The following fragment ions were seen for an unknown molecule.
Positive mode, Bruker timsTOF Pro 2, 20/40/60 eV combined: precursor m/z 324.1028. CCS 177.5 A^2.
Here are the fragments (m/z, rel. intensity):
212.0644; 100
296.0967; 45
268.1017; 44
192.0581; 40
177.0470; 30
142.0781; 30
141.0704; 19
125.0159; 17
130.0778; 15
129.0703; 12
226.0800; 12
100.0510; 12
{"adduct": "[M+H]+", "formula": "C14H15ClFN5O", "groups": "amide, benzene ring, piperidine, aryl chloride", "smiles": "c1nnnn1CC(=O)N1CCC(F)(c2ccccc2Cl)CC1"}
